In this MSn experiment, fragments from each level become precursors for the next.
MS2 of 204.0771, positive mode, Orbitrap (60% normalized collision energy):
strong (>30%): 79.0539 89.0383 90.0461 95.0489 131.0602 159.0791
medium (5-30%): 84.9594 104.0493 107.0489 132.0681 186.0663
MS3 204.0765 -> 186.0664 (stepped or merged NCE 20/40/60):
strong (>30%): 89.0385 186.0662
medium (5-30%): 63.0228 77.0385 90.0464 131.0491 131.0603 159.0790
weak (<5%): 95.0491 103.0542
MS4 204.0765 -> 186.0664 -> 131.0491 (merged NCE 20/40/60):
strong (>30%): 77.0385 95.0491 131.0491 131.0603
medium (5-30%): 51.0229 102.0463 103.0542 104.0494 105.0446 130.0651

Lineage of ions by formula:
C10H10N3O2+ -(H2O)-> C10H8N3O+ -(CHN3)-> C9H7O+
Adduct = [M+H]+
Formula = C10H9N3O2
Smiles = O=C(O)Cc1ccc(-n2cnnc2)cc1
